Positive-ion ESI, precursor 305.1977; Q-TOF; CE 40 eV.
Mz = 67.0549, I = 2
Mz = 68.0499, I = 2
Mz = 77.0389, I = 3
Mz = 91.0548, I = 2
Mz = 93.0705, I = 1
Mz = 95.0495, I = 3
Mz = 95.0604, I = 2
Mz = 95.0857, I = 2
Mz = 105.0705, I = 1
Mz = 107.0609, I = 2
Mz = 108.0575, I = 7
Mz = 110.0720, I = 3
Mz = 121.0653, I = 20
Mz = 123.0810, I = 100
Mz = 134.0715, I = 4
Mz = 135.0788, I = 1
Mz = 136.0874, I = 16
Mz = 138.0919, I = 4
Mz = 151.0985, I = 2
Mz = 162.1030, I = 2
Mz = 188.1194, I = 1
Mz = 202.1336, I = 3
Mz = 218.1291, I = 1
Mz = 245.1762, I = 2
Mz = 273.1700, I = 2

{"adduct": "[M+H]+", "candidate_formulas": "C9H24N10S (-0.6 ppm), C16H24N4O2 (+1.6 ppm), C15H28O6 (+6.0 ppm), C9H21FN10O (+6.7 ppm), C13H28N4O2S (-9.4 ppm); 12 CHNOPSFCl formulas within 10 ppm", "formula": "C16H24N4O2", "groups": "methoxy; secondary amine; furan", "smiles": "CCc1ccc(C(C)NC2CCc3nc(COC)nn3C2)o1"}
